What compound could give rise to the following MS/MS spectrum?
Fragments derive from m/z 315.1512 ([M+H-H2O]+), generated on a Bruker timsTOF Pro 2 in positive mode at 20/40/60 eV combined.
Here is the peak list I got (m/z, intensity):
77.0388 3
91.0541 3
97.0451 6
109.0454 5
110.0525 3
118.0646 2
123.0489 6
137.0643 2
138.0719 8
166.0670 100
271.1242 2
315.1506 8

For [M+H-H2O]+ the neutral molecule weighs 315.1512 + 17.0033 = 332.1545.
54 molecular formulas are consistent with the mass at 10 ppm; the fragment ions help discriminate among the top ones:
C11H21FN8OS +0.5 ppm, 100%
C15H22F2N2O4 -0.8 ppm, 100%
C18H21FN2O3 +2.6 ppm, 100%
C11H18F2N8O2 +7.3 ppm, 100%
Fragment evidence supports C18H21FN2O3 and C15H22F2N2O4 equally; accepted formula C18H21FN2O3 at +2.6 ppm with RDBE 9.
Top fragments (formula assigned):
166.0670 C9H9FNO+, loss of C9H11NO
138.0719 C8H9FN+, loss of C10H11NO2
123.0489 C7H6FN+, loss of C11H14NO2
109.0454 C7H6F+, loss of C11H14N2O2; fluorobenzyl
97.0451 C6H6F+, loss of C12H14N2O2
Likely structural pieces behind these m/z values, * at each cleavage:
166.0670 *C(=O)c1ccc(N(C)C)cc1F
138.0719 *c1ccc(N(C)C)cc1F
97.0451 *c1ccc(*)c(F)c1
We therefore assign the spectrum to CCOc1ccc(NC(=O)c2ccc(N(C)C)cc2F)cc1CO, a compound of formula C18H21FN2O3.
